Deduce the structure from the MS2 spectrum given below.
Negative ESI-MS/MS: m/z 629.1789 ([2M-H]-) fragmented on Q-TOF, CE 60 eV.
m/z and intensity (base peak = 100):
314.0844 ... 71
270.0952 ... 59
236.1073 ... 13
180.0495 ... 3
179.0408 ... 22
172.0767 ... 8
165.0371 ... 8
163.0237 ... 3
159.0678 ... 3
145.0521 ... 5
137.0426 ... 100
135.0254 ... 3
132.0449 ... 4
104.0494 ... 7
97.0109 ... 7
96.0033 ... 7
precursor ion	C34H33N2O6S2-
formula	C17H17NO3S
rdbe	10
groups	carboxylic acid, amide, benzene ring, thiophene
smiles	Cc1ccc(C2CC2C(=O)NCc2cccc(C(=O)O)c2)s1
